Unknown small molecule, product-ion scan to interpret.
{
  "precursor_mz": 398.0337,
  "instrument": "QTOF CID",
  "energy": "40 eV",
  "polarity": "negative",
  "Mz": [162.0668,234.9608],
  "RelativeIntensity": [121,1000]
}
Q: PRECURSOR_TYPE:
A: [M-H]-
Q: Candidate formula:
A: C17H13ClF3N3OS
Q: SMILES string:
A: O=C(NC1CCc2cn[nH]c2C1)c1sc2cc(C(F)(F)F)ccc2c1Cl
